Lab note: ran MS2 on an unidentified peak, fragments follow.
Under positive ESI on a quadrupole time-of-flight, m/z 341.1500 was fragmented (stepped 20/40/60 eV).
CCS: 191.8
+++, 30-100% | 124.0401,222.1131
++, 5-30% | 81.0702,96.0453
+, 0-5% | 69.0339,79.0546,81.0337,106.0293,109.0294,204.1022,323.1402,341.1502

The [M+H]+ assignment implies a neutral mass of 341.1500 - 1.0073 = 340.1427 Da.
Mass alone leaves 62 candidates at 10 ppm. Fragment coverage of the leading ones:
C12H20N8O2S -0.8 ppm, 100%
C19H20N2O4 +1.2 ppm, 100%
C16H21FN2O5 -2.1 ppm, 100%
Candidate C19H20N2O4 preferred (+1.2 ppm, RDBE 11); candidates such as C12H20N8O2S achieve the same coverage only with more heteroatom kinds.
Top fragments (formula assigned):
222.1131 C12H16NO3+, loss of C7H5NO
204.1022 C12H14NO2+, loss of C7H7NO2
124.0401 C6H6NO2+, loss of C13H15NO2
96.0453 C5H6NO+, loss of C14H15NO3
81.0702 C6H9+, loss of C13H12N2O4
69.0339 C4H5O+, loss of C15H16N2O3
Portions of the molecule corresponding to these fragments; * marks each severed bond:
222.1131 *Cc1ccoc1C(=O)NC1CCC(O)CC1
204.1022 *Cc1ccoc1C(=O)NC1CCC(*)CC1
124.0401 *Cc1ccoc1C(=O)N*
81.0702 *C1CCC(*)CC1
Spectrum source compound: N#Cc1cccc(OCc2ccoc2C(=O)NC2CCC(O)CC2)c1, C19H20N2O4.
